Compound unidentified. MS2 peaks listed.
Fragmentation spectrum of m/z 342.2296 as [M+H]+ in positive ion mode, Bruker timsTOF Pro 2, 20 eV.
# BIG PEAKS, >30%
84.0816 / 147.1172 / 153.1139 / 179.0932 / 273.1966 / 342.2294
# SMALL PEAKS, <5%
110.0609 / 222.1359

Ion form [M+H]+; neutral M computed as 342.2296 - 1.0073 = 341.2223.
Mass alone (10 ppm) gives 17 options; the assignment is C19H27N5O, error +2.2 ppm, RDBE 9.
Breaking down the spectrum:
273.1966 C17H25N2O+, loss of C2H3N3
179.0932 C8H11N4O+, loss of C11H17N
153.1139 C7H13N4+, loss of C12H15NO
147.1172 C11H15+, loss of C8H13N5O
84.0816 C5H10N+, loss of C14H18N4O; tetrahydropyridinium (piperidine type)
Substructure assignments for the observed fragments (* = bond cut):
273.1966 *C1CCN(C(=O)NCCc2c(C)cc(C)cc2C)CC1
179.0932 *C(=O)N1CCC(n2cncn2)CC1
153.1139 *N1CCC(n2cncn2)CC1
147.1172 *CCc1c(C)cc(C)cc1C
Our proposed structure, Cc1cc(C)c(CCNC(=O)N2CCC(n3cncn3)CC2)c(C)c1, matches the formula C19H27N5O.
